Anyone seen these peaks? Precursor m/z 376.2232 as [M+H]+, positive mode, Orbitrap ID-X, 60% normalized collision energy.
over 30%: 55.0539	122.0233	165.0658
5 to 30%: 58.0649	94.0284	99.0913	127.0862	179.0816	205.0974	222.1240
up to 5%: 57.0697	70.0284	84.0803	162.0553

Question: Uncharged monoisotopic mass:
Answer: 375.2158
Question: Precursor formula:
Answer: C20H30N3O4+
Question: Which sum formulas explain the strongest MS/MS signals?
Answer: 222.1240 C11H16N3O2+, 205.0974 C11H13N2O2+, 165.0658 C8H9N2O2+, 122.0233 C6H4NO2+, 55.0539 C4H7+
Question: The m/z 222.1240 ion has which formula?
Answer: C11H16N3O2+
Question: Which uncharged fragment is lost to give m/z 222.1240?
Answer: C9H14O2
Question: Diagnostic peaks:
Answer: 57.0697 = butyl cation
Question: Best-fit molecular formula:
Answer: C20H29N3O4
Question: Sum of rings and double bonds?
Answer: 8
Question: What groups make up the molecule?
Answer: amide; carbamate; pyridine; piperazine
Question: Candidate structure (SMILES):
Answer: c1(C(=O)N2CCN(C(=O)OC(C)(C)C)CC2C)ccnc(OCC2CC2)c1
